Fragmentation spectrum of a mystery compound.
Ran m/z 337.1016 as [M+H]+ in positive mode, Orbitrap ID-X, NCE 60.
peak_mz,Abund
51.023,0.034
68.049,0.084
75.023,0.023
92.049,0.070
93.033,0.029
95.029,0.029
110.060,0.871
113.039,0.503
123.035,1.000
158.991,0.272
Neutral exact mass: 336.0944. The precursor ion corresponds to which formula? C16H18FN2O3S+. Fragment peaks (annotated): 158.991 C6H4FO2S+; 110.060 C6H8NO+; 68.049 C4H6N+. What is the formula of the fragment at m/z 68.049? C4H6N+. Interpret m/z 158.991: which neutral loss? C10H14N2O. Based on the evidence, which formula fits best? C16H17FN2O3S. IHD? 9. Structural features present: sulfonamide; benzene ring; pyridine; pyrrolidine; aryl fluoride. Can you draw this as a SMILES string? Cc1cccc(OC2CCN(S(=O)(=O)c3ccc(F)cc3)C2)n1.
